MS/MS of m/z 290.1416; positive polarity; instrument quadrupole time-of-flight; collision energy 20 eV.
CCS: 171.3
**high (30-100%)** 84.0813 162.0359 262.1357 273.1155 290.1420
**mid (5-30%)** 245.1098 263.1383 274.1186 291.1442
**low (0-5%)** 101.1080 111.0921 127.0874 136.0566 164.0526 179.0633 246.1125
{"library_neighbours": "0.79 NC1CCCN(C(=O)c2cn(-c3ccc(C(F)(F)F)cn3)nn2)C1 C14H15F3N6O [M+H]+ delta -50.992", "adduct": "[M+H]+", "neutral_mass": "289.1339", "formula": "C14H16FN5O", "fragments": "273.1155 C14H14FN4O+, 127.0874 C6H11N2O+, 84.0813 C5H10N+", "neutral_losses": "H3N (ammonia) to 273.1155", "smiles": "NCC1CCCN1C(=O)c1cn(-c2ccc(F)cc2)nn1"}
